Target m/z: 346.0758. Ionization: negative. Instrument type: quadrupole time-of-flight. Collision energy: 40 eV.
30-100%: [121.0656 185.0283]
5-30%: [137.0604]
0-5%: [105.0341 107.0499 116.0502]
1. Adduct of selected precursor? [M-H]-
2. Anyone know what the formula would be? C17H17NO5S
3. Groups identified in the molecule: carboxylic acid, methoxy, aniline nitrogen, sulfonamide, benzene ring
4. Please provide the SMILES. COCc1ccc(S(=O)(=O)N2c3ccccc3CC2C(=O)O)cc1
